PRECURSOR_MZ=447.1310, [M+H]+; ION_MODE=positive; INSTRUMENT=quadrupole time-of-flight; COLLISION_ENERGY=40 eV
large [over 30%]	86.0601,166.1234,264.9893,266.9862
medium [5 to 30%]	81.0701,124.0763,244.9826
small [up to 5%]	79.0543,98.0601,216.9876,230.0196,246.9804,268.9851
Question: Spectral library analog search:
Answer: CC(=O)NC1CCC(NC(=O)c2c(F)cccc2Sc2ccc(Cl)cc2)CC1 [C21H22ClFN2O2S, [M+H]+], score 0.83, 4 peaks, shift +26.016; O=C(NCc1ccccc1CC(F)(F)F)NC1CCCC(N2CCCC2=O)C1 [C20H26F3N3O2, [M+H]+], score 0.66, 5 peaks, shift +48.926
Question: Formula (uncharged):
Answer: C23H24ClFN2O2S
Question: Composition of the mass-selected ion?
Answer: C23H25ClFN2O2S+
Question: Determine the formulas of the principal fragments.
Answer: 264.9893 C13H7ClFOS+, 244.9826 C13H6ClOS+, 98.0601 C5H8NO+, 86.0601 C4H8NO+, 81.0701 C6H9+
Question: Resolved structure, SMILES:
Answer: C1(N2CCCC2=O)CCC(NC(=O)c2c(F)cccc2Sc2ccc(Cl)cc2)CC1
